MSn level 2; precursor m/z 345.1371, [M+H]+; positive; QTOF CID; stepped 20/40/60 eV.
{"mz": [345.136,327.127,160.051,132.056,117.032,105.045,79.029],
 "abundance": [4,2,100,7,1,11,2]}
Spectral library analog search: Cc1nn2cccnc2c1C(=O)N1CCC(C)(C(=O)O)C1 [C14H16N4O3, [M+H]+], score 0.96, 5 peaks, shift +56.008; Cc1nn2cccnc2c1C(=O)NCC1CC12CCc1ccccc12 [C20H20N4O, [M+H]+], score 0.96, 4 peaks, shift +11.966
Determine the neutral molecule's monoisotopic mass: 344.1285
What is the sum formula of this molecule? C17H17FN4O3
Q: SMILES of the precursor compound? Cc1nn2cccnc2c1C(=O)NCC(O)COc1cccc(F)c1
